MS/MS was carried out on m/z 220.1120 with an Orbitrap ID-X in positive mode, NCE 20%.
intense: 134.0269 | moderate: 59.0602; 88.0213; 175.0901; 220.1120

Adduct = [M+H]+
Formula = C8H17N3O2S
Class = Organic acids and derivatives / Carboxylic acids and derivatives
Smiles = CC(N)=NCCSCCC(N)C(=O)O
